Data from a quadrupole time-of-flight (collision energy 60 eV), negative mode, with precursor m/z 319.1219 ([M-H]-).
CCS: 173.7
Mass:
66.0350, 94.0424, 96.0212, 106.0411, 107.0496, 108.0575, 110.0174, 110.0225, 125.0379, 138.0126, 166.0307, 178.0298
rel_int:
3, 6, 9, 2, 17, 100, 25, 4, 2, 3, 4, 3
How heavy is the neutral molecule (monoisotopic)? 320.1285. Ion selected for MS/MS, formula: C15H16FN4O3-. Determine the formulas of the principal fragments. 166.0307 C8H5FNO2-; 107.0496 C7H7O-; 66.0350 C4H4N-. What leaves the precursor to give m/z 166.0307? C7H11N3O. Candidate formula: C15H17FN4O3. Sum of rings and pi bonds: 9. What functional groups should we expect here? amide; methoxy; benzene ring; aryl fluoride. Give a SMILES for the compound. C1(CNC(=O)c2ccc(OC)c(F)c2)CCC(c2ncn[nH]2)O1.
